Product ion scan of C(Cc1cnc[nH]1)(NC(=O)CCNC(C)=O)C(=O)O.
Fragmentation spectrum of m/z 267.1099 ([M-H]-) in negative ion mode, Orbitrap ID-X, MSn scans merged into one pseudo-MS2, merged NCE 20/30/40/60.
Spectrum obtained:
above 30% of base peak | 154.0621 [C6H8N3O2-], 93.0456 [C5H5N2-], 267.1090 [C11H15N4O4-]
5-30% | 164.0827 [C8H10N3O-], 137.0356 [C6H5N2O2-], 70.0296 [C3H4NO-], 81.0456 [C4H5N2-], 41.9982 [CNO-], 58.0294 [C2H4NO-], 80.0378 [C4H4N2-], 110.0721 [C5H8N3-], 136.0516 [C6H6N3O-], 67.0300 [C3H3N2-], 146.0721 [C8H8N3-], 72.0089 [C2H2NO2-]
below 5% | 108.0567 [C5H6N3-], 66.0348 [C4H4N-]
